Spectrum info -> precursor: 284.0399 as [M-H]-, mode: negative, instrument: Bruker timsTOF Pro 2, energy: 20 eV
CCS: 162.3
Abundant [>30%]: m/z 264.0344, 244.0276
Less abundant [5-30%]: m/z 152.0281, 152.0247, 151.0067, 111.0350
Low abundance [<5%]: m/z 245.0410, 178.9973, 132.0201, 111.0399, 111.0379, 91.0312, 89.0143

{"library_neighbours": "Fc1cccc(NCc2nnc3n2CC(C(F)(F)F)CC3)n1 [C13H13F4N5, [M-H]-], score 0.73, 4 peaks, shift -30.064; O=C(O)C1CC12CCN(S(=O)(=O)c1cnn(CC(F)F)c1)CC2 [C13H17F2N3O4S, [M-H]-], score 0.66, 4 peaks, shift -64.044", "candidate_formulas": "C12H10ClF2N3O (-3.1 ppm), C7H15N3O5S2 (+6.5 ppm), C10H15ClF2NO2P (-8.9 ppm), C12H7N5O4 (-9.2 ppm), C8H8FN7O2S (+9.7 ppm); 40 CHNOPSFCl formulas within 10 ppm", "formula": "C12H10ClF2N3O", "smiles": "FC1(F)CC(Nc2nnc(-c3cccc(Cl)c3)o2)C1", "name": "5-(3-chlorophenyl)-N-(3,3-difluorocyclobutyl)-1,3,4-oxadiazol-2-amine"}
